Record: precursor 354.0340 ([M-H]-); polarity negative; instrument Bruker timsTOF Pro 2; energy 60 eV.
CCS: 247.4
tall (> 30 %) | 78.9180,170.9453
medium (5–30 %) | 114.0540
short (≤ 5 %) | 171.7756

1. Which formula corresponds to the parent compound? C15H18BrNO4
2. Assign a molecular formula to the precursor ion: C15H17BrNO4-
3. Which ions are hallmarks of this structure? 78.9180 = bromide
4. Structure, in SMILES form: O=C(O)C1CCN(C(=O)CCCOc2ccccc2Br)C1
5. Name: 1-[4-(2-bromophenoxy)butanoyl]pyrrolidine-3-carboxylic acid
